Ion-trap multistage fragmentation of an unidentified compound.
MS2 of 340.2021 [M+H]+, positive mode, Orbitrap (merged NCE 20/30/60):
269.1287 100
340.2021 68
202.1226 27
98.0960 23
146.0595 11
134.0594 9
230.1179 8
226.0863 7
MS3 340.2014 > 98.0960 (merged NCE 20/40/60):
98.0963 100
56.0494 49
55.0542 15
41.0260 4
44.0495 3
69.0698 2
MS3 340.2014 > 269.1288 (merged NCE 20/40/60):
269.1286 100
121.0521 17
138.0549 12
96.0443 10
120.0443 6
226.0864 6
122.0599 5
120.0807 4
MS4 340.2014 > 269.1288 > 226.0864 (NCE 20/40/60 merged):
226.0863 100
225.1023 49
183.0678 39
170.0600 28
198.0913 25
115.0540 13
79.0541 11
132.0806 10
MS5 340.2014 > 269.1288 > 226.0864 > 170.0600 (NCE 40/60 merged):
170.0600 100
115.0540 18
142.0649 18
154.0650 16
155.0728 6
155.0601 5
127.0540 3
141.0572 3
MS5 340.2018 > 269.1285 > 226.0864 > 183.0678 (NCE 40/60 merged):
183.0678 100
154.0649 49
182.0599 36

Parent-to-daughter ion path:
C20H26N3O2+ -(C14H14N2O2)-> C6H12N+
C20H26N3O2+ -(C4H9N)-> C16H17N2O2+ -(C2H5N)-> C14H12NO2+ -(C3H4O)-> C11H8NO+
C20H26N3O2+ -(C4H9N)-> C16H17N2O2+ -(C2H5N)-> C14H12NO2+ -(C2H3O)-> C12H9NO+
Formula: C20H25N3O2
Smiles: CCc1ccc(NC(=O)c2ccc(=O)n(CCN3CCCC3)c2)cc1
Name: N-(4-ETHYLPHENYL)-6-OXO-1-[2-(PYRROLIDIN-1-YL)ETHYL]-1,6-DIHYDROPYRIDINE-3-CARBOXAMIDE
